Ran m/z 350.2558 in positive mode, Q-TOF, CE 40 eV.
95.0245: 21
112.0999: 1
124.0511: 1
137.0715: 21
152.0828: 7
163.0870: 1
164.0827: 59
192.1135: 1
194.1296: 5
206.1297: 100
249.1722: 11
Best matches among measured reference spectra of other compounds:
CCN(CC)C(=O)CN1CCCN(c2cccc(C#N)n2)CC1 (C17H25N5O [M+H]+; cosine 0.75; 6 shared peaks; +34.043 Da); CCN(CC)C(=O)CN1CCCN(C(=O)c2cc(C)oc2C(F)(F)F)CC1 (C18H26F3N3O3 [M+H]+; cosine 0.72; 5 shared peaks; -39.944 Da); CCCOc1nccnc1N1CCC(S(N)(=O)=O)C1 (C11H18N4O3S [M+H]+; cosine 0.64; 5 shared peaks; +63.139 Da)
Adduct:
[M+H]+
exact_mass_neutral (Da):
349.2478
Formula:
C18H31N5O2
Major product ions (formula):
249.1722 C13H21N4O+; 206.1297 C11H16N3O+; 194.1296 C10H16N3O+; 164.0827 C8H10N3O+; 152.0828 C7H10N3O+; 137.0715 C7H9N2O+; 95.0245 C4H3N2O+
Which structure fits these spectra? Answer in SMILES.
CCN(CC)C(=O)CN1CCCN(C(=O)c2ccnn2C(C)C)CC1
So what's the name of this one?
N,N-diethyl-2-{4-[1-(propan-2-yl)-1H-pyrazole-5-carbonyl]-1,4-diazepan-1-yl}acetamide
